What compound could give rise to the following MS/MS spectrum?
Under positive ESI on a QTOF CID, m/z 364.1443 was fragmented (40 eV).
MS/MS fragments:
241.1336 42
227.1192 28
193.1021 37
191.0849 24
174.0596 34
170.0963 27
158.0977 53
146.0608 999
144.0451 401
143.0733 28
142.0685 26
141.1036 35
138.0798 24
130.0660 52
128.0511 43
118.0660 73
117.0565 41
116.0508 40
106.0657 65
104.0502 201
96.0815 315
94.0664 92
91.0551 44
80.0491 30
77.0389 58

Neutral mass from [M+H]+: 364.1443 - 1.0073 = 363.1370 Da.
Accurate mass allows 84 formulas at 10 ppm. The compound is C16H21N5O3S (+1.4 ppm, 9 rings plus double bonds).
Key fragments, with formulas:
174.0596 C7H12NO2S+, loss of C9H10N4O
141.1036 C7H13N2O+, loss of C9H9N3O2S
106.0657 C7H8N+, loss of C9H14N4O3S
104.0502 C7H6N+, loss of C9H16N4O3S
96.0815 C6H10N+, loss of C10H12N4O3S
94.0664 C6H8N+, loss of C10H14N4O3S
80.0491 C5H6N+, loss of C11H16N4O3S
77.0389 C6H5+, loss of C10H17N5O3S; phenyl
Cleaved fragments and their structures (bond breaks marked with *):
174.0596 *CCCC(C*)CNS(C)(=O)=O
141.1036 *NCC1CCCN(C(*)=O)C1
96.0815 *CC1CCCN(*)C1
94.0664 *CC1CCCN(*)C1
The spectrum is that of N-{[1-(1-phenyl-1H-1,2,3-triazole-4-carbonyl)piperidin-3-yl]methyl}methanesulfonamide, C16H21N5O3S, SMILES CS(=O)(=O)NCC1CCCN(C(=O)c2cn(-c3ccccc3)nn2)C1.
